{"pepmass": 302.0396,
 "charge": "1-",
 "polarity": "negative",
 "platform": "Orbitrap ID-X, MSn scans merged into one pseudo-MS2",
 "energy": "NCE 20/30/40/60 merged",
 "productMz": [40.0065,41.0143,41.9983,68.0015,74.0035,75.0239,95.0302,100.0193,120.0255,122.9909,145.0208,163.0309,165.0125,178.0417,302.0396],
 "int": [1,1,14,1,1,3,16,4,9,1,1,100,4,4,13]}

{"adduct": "[M-H]-", "formula": "C14H10FN3O2S", "smiles": "O=C(Nc1nnc(Cc2cccs2)o1)c1ccc(F)cc1"}
